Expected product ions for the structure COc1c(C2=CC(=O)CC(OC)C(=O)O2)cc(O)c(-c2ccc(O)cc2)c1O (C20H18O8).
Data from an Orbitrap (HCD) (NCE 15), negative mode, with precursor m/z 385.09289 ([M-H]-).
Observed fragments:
+++ (> 30 %) at m/z 341.10080.
++ (5–30 %) at m/z 267.10159.
+ (≤ 5 %) at m/z 326.07785 311.05536.
